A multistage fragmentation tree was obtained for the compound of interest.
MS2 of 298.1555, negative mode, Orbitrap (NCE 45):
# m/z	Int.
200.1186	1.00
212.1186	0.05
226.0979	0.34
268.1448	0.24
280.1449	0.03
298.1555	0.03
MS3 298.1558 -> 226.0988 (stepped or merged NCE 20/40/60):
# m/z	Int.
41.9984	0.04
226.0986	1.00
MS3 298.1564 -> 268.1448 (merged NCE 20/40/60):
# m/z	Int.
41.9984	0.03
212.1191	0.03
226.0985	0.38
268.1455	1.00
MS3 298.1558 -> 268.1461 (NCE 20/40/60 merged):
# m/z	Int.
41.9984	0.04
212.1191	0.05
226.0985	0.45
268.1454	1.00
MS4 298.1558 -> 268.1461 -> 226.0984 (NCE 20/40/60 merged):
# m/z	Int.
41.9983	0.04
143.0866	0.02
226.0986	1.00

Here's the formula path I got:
C17H20N3O2- -(C4H8O)-> C13H12N3O-
C17H20N3O2- -(CH2O)-> C16H18N3O- -(C3H6)-> C13H12N3O-
State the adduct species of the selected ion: [M-H]-
Give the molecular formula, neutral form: C17H21N3O2
Molecular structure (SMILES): Cc1cc(C)c(-c2cc(NC(=O)C3CCOC3)n[nH]2)cc1C
